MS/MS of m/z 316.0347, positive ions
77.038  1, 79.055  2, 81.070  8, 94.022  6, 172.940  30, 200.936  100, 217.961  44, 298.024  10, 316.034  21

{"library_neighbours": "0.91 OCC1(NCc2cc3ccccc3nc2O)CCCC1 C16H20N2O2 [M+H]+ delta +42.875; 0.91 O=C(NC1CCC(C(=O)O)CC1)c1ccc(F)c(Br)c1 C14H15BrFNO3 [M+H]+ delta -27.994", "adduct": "[M+H]+", "formula": "C13H15BrFNO2", "precursor_ion": "C13H16BrFNO2+", "smiles": "CC1(C)C(O)CC1NC(=O)c1cc(F)ccc1Br", "instrument": "Bruker timsTOF Pro 2", "collision_energy": "stepped 20/40/60 eV", "ccs": "159.6"}
